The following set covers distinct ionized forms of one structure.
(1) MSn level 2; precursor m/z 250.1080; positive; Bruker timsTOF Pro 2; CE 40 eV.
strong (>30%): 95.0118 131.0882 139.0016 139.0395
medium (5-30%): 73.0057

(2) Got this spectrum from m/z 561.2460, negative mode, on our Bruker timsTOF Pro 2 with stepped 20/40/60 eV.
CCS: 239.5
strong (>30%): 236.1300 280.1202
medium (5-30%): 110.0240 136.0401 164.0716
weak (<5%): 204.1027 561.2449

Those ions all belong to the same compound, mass 281.1269 from 250.1080 as [M+H-CH3OH]+, 281.1266 from 561.2460 as [2M-H]-.
- What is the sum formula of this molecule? C14H19NO5
- Give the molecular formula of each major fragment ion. from the [M+H-CH3OH]+ precursor, 139.0016 C6H3O4+, 95.0118 C5H3O2+
- Give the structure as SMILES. C1C(NC(=O)c2ccc(C(=O)O)o2)C(C)(C)C1(C)OC
- Common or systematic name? 5-[(3-methoxy-2,2,3-trimethylcyclobutyl)carbamoyl]furan-2-carboxylic acid
